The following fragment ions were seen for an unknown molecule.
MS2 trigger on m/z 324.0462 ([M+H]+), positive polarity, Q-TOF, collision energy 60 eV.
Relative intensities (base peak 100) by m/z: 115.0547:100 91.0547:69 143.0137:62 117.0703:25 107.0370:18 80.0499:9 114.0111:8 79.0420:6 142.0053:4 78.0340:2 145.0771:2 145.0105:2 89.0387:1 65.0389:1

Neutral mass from [M+H]+: 324.0462 - 1.0073 = 323.0389 Da.
Of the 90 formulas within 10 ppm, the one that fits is C15H14ClNO3S (+2.0 ppm, RDBE 9).
Assigned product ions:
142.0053 C6H5ClNO+, loss of C9H10O2S
117.0703 C9H9+, loss of C6H6ClNO3S
115.0547 C9H7+, loss of C6H8ClNO3S
114.0111 C5H5ClN+, loss of C10H10O3S
107.0370 C6H5NO+, loss of C9H10ClO2S
91.0547 C7H7+, loss of C8H8ClNO3S; benzyl/tropylium
80.0499 C5H6N+, loss of C10H9ClO3S
79.0420 C5H5N+, loss of C10H10ClO3S
Output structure O=S(=O)(Nc1c(O)cccc1Cl)c1ccc2c(c1)CCC2, formula C15H14ClNO3S.
